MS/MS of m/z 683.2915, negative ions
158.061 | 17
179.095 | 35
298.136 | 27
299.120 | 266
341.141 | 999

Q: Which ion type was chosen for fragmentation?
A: [2M-H]-
Q: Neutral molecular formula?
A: C18H19FN4O2
Q: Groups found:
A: amide; benzene ring; pyrrolidine; pyrimidine; aryl fluoride
Q: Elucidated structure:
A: Nc1nc(O)cc(C2CCN(C(=O)C3(c4ccccc4F)CC3)C2)n1
Q: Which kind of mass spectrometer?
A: Bruker timsTOF Pro 2
Q: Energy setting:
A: 60 eV
Q: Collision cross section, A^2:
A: 268.4
